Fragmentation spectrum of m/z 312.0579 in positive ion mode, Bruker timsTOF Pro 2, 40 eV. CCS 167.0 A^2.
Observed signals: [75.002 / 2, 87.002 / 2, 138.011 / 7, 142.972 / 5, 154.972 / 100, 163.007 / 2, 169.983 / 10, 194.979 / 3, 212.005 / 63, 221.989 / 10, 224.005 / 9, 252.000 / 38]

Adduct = [M+H]+
Precursor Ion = C13H15ClN3O2S+
Fragments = 252.000 C10H7ClN3OS+, 224.005 C9H7ClN3S+, 221.989 C9H5ClN3S+, 212.005 C8H7ClN3S+, 194.979 C8H4ClN2S+
Formula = C13H14ClN3O2S
Rdbe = 8
Smiles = CC(C)OCC(=O)Nc1nsc(-c2ccccc2Cl)n1
Name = N-[5-(2-chlorophenyl)-1,2,4-thiadiazol-3-yl]-2-(propan-2-yloxy)acetamide
